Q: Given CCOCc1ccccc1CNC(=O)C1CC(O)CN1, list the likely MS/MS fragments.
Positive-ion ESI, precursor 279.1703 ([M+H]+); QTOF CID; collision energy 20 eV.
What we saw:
68.050 / 79 [C4H6N+]
86.060 / 855 [C4H8NO+]
105.070 / 115 [C8H9+]
120.081 / 596 [C8H10N+]
138.091 / 123 [C8H12NO+]
148.077 / 67 [C9H10NO+]
166.123 / 160 [C10H16NO+]
170.097 / 627 [C12H12N+]
187.124 / 498 [C12H15N2+]
205.134 / 87 [C12H17N2O+]
233.129 / 1000 [C13H17N2O2+]
279.171 / 209 [C15H23N2O3+]
